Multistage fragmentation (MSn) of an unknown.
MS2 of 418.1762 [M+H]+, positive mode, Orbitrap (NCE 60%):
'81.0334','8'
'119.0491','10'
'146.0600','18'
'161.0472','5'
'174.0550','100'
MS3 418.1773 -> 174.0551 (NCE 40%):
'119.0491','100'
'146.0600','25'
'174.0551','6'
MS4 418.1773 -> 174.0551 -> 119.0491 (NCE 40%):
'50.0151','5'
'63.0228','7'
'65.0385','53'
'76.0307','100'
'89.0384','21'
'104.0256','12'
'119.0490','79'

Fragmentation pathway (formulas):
C24H24N3O4+ -(C14H16N2O2)-> C10H8NO2+ -(C2HNO)-> C8H7O+
1. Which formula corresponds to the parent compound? C24H23N3O4
2. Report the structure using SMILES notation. COc1ccc2cc(C(=O)NC(Cc3ccccc3)C(=O)NCc3ccco3)[nH]c2c1
